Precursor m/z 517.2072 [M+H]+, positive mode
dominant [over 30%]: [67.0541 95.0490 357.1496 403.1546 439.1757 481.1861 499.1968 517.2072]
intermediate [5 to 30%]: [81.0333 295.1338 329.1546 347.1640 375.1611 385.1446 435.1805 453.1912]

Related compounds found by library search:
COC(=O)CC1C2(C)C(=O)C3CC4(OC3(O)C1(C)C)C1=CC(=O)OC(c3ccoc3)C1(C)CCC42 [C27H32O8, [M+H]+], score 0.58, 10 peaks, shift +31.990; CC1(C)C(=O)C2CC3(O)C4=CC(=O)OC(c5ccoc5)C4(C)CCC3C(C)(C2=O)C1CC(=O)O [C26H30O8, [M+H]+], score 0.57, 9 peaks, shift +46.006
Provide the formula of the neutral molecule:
C27H32O10
What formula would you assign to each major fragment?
499.1968 C27H31O9+; 481.1861 C27H29O8+; 453.1912 C26H29O7+; 439.1757 C25H27O7+; 435.1805 C26H27O6+; 403.1546 C25H23O5+; 375.1611 C24H23O4+; 95.0490 C6H7O+
Detected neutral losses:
H2O (water) to 499.1968, H4O2 (two waters) to 481.1861
Compound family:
Eicosanoids
From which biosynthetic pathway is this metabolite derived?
Terpenoids > Triterpenoids > Limonoids
Propose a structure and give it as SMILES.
COC(=O)C(O)C1C2(C)CC3(O)C(C(=O)C2O)C24OC25CC(=O)OC(c2ccoc2)C5(C)CCC4C13C
Reference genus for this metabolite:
Khaya
Instrument:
Orbitrap ID-X
Collision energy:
merged NCE 20/30/60
